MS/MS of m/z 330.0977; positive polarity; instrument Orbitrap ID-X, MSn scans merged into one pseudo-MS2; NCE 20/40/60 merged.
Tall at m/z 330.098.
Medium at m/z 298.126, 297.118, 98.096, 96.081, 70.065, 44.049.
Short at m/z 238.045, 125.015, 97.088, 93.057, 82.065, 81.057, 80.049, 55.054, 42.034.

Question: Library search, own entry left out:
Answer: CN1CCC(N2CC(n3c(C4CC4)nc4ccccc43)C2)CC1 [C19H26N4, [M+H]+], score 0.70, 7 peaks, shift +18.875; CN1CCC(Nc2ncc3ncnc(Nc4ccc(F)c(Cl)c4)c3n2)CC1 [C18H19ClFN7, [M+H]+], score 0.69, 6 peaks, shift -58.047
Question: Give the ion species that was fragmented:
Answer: [M+H]+
Question: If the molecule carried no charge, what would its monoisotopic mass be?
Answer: 329.0908
Question: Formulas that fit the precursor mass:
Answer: C10H21ClN3O5P (-0.9 ppm), C18H19NOS2 (-1.2 ppm), C13H11F4N5O (+1.4 ppm), C15H17F2NO3S (+2.1 ppm), C11H16FN7S2 (+3.5 ppm); 30 CHNOPSFCl formulas within 5 ppm
Question: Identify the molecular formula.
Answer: C18H19NOS2
Question: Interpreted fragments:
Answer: 298.126 C18H20NOS+, 297.118 C18H19NOS+, 98.096 C6H12N+, 96.081 C6H10N+, 70.065 C4H8N+
Question: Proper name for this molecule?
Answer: 7-(1-methyl-4-piperidinyl)thieno[2,3-c][2]benzothiepin-4(9H)-one
Question: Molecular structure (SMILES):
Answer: CN1CCC(c2ccc3c(c2)CSc2sccc2C3=O)CC1
